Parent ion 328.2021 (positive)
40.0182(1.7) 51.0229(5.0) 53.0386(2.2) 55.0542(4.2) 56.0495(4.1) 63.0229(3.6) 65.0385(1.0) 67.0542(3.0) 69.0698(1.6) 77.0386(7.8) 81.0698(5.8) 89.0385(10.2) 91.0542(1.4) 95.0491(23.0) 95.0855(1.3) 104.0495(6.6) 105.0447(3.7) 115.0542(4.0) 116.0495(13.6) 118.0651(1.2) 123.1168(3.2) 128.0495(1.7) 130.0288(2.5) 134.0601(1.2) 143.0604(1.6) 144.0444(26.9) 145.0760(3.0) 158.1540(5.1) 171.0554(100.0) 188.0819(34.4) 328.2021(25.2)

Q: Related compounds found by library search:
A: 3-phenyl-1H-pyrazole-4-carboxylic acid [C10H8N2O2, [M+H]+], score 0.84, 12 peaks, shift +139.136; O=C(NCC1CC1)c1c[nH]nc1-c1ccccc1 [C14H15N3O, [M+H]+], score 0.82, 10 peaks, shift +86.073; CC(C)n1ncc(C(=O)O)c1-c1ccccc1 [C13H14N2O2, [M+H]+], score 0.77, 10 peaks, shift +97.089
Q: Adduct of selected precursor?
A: [M+H]+
Q: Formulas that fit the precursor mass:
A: C10H27FN7O2P (+0.1 ppm), C19H25N3O2 (+0.4 ppm), C13H31Cl2N5 (-2.5 ppm), C16H26FN3O3 (-3.0 ppm), C14H25F4N3O (+4.4 ppm); 13 CHNOPSFCl formulas within 5 ppm
Q: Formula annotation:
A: C19H25N3O2
Q: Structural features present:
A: amide; benzene ring; pyrazole
Q: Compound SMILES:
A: CC(C)CC1CC(NC(=O)c2cn[nH]c2-c2ccccc2)CCO1
Q: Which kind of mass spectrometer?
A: Orbitrap ID-X, MSn scans merged into one pseudo-MS2
Q: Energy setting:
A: merged NCE 15/20/40/60
